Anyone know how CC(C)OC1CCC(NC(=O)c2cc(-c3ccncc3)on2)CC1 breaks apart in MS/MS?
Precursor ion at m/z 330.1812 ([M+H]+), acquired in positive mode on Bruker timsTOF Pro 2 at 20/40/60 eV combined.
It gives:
147.0563	100.0 "C8H7N2O+"
330.1826	45.6 "C18H24N3O3+"
119.0612	15.2 "C7H7N2+"
79.0428	9.0 "C5H5N+"
120.0451	3.3 "C7H6NO+"
92.0499	3.1 "C6H6N+"
Ion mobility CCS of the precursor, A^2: 201.4
